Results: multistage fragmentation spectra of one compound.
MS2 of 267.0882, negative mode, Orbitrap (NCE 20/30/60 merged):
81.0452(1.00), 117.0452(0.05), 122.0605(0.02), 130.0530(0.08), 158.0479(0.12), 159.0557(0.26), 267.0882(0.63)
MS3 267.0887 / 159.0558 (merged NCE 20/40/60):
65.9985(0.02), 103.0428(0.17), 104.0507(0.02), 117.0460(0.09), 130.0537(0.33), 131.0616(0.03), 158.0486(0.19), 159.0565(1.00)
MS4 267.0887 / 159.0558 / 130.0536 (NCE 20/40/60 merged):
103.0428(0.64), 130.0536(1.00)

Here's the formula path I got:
C14H11N4O2-, minus C5H4N2O gives C9H7N2O-, minus CHO gives C8H6N2-
Q: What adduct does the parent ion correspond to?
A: [M-H]-
Q: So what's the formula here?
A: C14H12N4O2
Q: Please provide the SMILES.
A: Cc1[nH]ncc1C(=O)Nc1cccc(-c2cnco2)c1
